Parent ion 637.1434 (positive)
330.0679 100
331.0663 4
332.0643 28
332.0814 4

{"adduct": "[2M+Na]+", "formula": "C16H15ClFNO2", "instrument": "Bruker timsTOF Pro 2", "collision_energy": "20 eV", "ccs": "230.4"}
